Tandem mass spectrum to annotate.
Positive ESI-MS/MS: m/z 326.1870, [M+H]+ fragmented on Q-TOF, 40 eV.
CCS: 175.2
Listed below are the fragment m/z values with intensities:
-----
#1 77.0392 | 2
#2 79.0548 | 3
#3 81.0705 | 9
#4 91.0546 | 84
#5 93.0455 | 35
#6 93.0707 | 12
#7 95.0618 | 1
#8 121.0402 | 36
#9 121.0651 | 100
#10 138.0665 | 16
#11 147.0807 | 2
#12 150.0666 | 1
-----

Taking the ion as [M+H]+, the neutral mass is 326.1870 - 1.0073 = 325.1797 Da.
Elemental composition C19H23N3O2 (+2.1 ppm, RDBE 10), picked from 27 formulas within 10 ppm.
Explaining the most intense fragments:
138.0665 C6H8N3O+, loss of C13H16O
121.0651 C8H9O+, loss of C11H15N3O
121.0402 C6H5N2O+, loss of C13H19NO
93.0707 C7H9+, loss of C12H15N3O2
93.0455 C5H5N2+, loss of C14H19NO2
91.0546 C7H7+, loss of C12H17N3O2
81.0705 C6H9+, loss of C13H15N3O2
79.0548 C6H7+, loss of C13H17N3O2
Annotated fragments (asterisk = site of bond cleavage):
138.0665 *NC(=O)c1cnc(C)cn1
121.0402 *C(=O)c1cnc(C)cn1
93.0455 *c1cnc(C)cn1
81.0705 *CC1(*)CCCC1
Everything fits COc1ccccc1C1(CNC(=O)c2cnc(C)cn2)CCCC1, a C19H23N3O2 molecule.
